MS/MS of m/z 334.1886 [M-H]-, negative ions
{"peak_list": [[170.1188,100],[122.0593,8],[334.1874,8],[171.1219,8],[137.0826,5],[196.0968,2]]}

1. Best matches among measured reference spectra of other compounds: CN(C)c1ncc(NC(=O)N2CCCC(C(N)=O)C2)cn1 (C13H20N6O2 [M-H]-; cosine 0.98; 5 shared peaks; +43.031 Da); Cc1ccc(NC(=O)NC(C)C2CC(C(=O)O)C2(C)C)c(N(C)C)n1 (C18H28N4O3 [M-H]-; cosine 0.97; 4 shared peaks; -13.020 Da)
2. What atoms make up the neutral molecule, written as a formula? C16H25N5O3
3. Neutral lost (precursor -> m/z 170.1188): C7H8N4O
4. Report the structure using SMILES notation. c1nc(N(C)C)ncc1NC(=O)NC(C)C1CC(C(=O)O)C1(C)C
5. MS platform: Bruker timsTOF Pro 2
6. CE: stepped 20/40/60 eV
7. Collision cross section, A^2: 200.3
